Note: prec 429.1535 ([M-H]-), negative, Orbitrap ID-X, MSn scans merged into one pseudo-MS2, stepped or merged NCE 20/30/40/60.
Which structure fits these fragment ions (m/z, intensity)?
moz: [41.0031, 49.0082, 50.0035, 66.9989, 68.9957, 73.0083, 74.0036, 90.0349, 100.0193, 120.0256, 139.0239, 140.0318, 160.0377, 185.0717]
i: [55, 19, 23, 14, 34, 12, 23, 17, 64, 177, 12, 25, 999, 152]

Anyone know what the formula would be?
C22H21F3N4O2
Canonical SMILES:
Cc1ccc(-c2ccc(=O)n(CCCNC(=O)Nc3cccc(C(F)(F)F)c3)n2)cc1
